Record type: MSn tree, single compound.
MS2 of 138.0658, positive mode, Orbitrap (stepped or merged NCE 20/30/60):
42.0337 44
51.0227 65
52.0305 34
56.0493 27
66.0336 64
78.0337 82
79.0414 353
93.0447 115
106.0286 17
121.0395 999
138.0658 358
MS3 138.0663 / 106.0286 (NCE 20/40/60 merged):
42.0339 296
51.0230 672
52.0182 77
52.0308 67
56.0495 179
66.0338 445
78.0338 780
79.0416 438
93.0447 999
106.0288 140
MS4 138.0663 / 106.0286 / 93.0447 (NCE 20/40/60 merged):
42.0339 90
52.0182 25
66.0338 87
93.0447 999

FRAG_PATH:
C6H8N3O+, minus H4N2 gives C6H4NO+
Which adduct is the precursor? [M+H]+
Empirical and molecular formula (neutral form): C6H7N3O
What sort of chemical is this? Organoheterocyclic compounds > Pyridines and derivatives > Pyridinecarboxylic acids and derivatives
What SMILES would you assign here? c1cnccc1C(=O)NN
Compound: isoniazid
